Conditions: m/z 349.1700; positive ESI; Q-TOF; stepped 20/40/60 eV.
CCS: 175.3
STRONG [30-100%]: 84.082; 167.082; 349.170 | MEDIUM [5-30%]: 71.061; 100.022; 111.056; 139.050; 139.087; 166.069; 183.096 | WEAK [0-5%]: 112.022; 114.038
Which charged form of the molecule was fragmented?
[M+H]+
MONOISOTOPIC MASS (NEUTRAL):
348.1620
Ion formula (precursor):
C17H25N4O2S+
What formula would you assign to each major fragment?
183.096 C9H15N2S+; 167.082 C8H11N2O2+; 166.069 C9H12NS+; 100.022 C4H6NS+; 84.082 C5H10N+
Formula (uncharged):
C17H24N4O2S
Degrees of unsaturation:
8
Structure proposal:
CCc1noc(CCCC(=O)N2CCCCC2c2nc(C)cs2)n1
